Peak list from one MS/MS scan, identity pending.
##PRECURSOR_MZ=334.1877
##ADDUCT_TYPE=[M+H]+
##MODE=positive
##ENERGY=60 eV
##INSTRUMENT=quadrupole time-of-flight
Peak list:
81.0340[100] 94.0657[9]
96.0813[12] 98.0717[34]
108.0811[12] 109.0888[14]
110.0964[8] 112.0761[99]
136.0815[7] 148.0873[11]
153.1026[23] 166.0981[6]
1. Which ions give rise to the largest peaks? 112.0761 C6H10NO+; 98.0717 C4H8N3+; 81.0340 C5H5O+
2. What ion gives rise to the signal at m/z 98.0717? C4H8N3+
3. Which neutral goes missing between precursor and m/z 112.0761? C10H14N4O2
4. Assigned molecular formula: C16H23N5O3
5. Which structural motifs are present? amide; alcohol; tertiary amine; piperidine; furan
6. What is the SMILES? c1(CC2(O)CCCN(CC(=O)NCc3ccco3)C2)nncn1C
7. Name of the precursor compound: N-[(furan-2-yl)methyl]-2-{3-hydroxy-3-[(4-methyl-4H-1,2,4-triazol-3-yl)methyl]piperidin-1-yl}acetamide
